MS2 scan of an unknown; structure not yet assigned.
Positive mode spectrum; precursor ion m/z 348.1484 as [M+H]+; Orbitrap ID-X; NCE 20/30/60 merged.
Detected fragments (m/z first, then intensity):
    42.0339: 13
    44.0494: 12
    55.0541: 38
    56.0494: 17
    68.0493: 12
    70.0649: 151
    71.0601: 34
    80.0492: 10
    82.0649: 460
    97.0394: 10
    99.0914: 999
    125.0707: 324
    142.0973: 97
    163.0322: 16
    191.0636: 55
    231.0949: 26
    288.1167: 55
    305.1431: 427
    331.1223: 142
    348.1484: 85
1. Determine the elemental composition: C16H21N5O2S
2. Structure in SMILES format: N#Cc1c(NC(=O)CN2CCC(NC(N)=O)C2)sc2c1CCCC2
3. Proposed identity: 2-[3-(carbamoylamino)pyrrolidin-1-yl]-N-(3-cyano-4,5,6,7-tetrahydro-1-benzothiophen-2-yl)acetamide
